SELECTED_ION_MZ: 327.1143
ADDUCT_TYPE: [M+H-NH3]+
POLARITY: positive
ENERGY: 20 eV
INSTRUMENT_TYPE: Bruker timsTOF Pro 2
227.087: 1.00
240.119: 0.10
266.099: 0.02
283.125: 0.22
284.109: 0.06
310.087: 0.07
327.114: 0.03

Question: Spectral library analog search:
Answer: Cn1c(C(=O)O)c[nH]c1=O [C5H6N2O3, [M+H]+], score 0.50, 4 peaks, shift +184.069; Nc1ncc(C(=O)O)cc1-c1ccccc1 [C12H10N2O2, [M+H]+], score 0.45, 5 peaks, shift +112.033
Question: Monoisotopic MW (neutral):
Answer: 343.1332
Question: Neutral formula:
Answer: C18H18FN3O3
Question: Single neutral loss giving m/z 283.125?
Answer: CO2
Question: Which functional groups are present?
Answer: amide; benzene ring; aryl fluoride
Question: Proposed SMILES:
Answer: c1(F)cc(-c2ccc(C)c(C)c2)ccc1C(=O)NC(C(N)=O)C(N)=O
